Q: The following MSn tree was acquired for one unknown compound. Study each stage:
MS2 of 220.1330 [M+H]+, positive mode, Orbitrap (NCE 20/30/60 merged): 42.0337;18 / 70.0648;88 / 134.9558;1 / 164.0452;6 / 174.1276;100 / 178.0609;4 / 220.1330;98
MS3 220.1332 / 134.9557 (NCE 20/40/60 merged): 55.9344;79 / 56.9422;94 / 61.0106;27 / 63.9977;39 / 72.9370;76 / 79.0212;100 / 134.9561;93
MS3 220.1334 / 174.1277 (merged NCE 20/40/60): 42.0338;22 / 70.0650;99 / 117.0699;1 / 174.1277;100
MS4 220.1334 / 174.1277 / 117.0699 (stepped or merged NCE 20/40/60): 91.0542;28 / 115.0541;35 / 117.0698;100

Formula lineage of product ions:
C13H18NO2+, minus CH2O2 gives C12H16N+, minus C3H7N gives C9H9+
Q: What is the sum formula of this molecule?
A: C13H17NO2
Q: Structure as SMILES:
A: CN1CCC(c2ccccc2)CC1C(=O)O
